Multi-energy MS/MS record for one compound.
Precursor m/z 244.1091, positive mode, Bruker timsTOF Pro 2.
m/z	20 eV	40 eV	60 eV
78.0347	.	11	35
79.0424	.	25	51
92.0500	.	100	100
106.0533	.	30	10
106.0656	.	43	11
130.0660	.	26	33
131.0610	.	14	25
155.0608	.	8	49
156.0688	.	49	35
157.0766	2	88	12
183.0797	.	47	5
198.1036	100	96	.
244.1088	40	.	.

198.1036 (C12H12N3+) dominates at low energy and 92.0500 (C6H6N+) at high energy.
1. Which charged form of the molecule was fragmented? [M+H]+
2. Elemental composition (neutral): C13H13N3O2
3. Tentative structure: CN(Cc1ccccn1)c1cccc(C(=O)O)n1
